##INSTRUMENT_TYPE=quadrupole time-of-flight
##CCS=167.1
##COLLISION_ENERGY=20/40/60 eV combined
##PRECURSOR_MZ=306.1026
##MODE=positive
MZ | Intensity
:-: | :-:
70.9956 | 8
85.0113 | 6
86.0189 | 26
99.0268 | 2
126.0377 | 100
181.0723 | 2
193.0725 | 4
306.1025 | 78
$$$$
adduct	[M+H]+
neutral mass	305.0946
formula	C13H15N5O2S
fragments	193.0725 C8H9N4O2+; 126.0377 C6H8NS+
name	7-[(4,5-dimethyl-1,3-thiazol-2-yl)methyl]-1,3-dimethyl-2,3,6,7-tetrahydro-1H-purine-2,6-dione
smiles	Cc1nc(Cn2cnc3c2c(=O)n(C)c(=O)n3C)sc1C
